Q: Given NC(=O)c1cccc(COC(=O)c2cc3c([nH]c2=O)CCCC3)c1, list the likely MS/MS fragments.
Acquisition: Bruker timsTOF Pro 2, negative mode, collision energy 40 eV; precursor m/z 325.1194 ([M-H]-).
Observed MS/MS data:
strong (>30%): 148.077 [C9H10NO-] 192.067 [C10H10NO3-]
medium (5-30%): 120.045 [C7H6NO-] 130.066 [C9H8N-] 146.061 [C9H8NO-] 147.069 [C9H9NO-] 174.056 [C10H8NO2-] 176.072 [C10H10NO2-]
weak (<5%): 148.041 [C8H6NO2-] 190.050 [C10H8NO3-] 279.114 [C17H15N2O2-] 295.109 [C17H15N2O3-]
CCS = 180.3
